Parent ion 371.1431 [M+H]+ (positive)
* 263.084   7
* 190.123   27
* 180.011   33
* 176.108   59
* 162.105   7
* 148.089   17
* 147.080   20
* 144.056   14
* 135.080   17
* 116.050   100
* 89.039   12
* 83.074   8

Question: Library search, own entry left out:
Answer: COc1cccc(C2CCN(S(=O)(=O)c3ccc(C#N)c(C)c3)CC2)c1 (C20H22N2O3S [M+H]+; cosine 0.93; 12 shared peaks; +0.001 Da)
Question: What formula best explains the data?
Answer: C20H22N2O3S
Question: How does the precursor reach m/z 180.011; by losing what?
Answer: C12H17NO
Question: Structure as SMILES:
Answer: COc1cccc(C2CCN(S(=O)(=O)c3ccc(C#N)cc3C)CC2)c1
Question: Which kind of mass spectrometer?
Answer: Bruker timsTOF Pro 2
Question: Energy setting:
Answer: 40 eV
Question: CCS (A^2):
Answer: 190.7
